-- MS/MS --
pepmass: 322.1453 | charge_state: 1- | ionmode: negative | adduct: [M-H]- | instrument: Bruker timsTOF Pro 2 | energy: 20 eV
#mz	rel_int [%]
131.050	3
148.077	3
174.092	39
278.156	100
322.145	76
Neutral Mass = 323.1521
Precursor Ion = C20H20NO3-
Fragments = 278.156 C19H20NO-; 174.092 C11H12NO-
Formula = C20H21NO3
Rdbe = 11
Smiles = O=C(CCc1ccccc1C(=O)O)NC1CC(c2ccccc2)C1
